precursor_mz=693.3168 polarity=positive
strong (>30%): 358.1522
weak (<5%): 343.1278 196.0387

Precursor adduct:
[2M+Na]+
Neutral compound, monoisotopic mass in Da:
335.1634
Proposed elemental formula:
C20H21N3O2
Major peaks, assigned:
358.1522 C20H21N3NaO2+
Resolved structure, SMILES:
COc1cccc2[nH]cc(CC(=O)N3CCN(C)c4ccccc43)c12
Known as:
2-(4-methoxy-1H-indol-3-yl)-1-(4-methyl-1,2,3,4-tetrahydroquinoxalin-1-yl)ethan-1-one
Which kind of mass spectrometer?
Bruker timsTOF Pro 2
Which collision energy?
60 eV
Collision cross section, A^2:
250.6
